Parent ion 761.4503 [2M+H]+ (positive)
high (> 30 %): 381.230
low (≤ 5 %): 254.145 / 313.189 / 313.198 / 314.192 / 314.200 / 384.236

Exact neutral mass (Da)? 380.2212
Neutral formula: C22H28N4O2
Which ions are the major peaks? 381.230 C22H29N4O2+
Instrument: Bruker timsTOF Pro 2
CE: stepped 20/40/60 eV
CCS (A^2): 270.8
